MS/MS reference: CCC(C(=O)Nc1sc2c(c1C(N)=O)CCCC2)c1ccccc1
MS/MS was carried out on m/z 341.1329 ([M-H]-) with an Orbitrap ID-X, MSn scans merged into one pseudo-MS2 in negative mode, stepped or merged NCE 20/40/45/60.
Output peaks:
- Abundant (over 30%): 150.0017 [C7H4NOS-], 152.0533 [C8H10NS-], 178.0329 [C9H8NOS-], 341.1331 [C19H21N2O2S-]
- Less abundant (5 to 30%): 41.9980 [CNO-], 50.0035, 161.0719, 195.0591 [C9H11N2OS-]
